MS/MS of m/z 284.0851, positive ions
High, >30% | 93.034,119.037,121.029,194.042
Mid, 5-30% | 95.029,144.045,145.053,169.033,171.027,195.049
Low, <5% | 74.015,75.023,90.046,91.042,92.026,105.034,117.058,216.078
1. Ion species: [M+H]+
2. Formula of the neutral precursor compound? C12H11F2N3O3
3. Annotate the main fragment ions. 95.029 C6H4F+; 93.034 C6H5O+
4. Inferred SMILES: CNC(=O)Cc1noc(-c2ccc(OC(F)F)cc2)n1
5. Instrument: Bruker timsTOF Pro 2
6. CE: 60 eV
7. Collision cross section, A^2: 160.6
